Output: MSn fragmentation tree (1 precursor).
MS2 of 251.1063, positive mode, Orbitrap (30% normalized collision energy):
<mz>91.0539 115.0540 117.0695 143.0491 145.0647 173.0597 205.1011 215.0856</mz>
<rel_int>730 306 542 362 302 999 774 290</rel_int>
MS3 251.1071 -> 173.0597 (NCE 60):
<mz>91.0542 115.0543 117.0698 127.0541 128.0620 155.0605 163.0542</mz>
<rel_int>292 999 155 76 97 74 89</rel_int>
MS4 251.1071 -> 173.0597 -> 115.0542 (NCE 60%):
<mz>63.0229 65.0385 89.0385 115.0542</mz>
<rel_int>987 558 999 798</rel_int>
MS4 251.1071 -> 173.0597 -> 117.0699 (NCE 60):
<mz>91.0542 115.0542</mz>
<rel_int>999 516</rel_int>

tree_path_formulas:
C17H15O2+ -(C6H6)-> C11H9O2+ -(C2H2O2)-> C9H7+
C17H15O2+ -(C6H6)-> C11H9O2+ -(C2O2)-> C9H9+
{"adduct": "[M+H]+", "formula": "C17H14O2", "np_class": "Shikimates and Phenylpropanoids; Diazotetronic acids and derivatives; Pulvinones", "smiles": "O=C1OCC(c2ccccc2)=C1Cc1ccccc1", "name": "Ralfuranone L"}
